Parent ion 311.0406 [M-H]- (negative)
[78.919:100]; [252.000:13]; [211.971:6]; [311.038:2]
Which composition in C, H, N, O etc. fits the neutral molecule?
C13H17BrN2O2
Tentative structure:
c1c(Br)cc(C)cc1C(=O)NC(C)(C)CC(N)=O
MS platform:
Bruker timsTOF Pro 2
Collision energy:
40 eV
CCS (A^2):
167.2
